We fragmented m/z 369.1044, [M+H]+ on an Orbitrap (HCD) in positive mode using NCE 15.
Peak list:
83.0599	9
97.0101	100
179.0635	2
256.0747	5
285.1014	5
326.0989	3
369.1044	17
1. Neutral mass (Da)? 368.0977
2. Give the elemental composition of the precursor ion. C15H21N4O3S2+
3. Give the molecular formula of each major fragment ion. 285.1014 C11H17N4O3S+, 256.0747 C10H14N3O3S+, 97.0101 C5H5S+, 83.0599 C4H7N2+
4. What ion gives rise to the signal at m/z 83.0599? C4H7N2+
5. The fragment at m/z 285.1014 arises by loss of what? C4H4S
6. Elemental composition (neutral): C15H20N4O3S2
7. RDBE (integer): 8
8. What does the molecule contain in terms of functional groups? sulfone; urea; piperidine; thiophene; imidazole
9. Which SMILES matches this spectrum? s1cccc1CNC(=O)N1CCC(S(=O)(=O)c2nccn2C)CC1
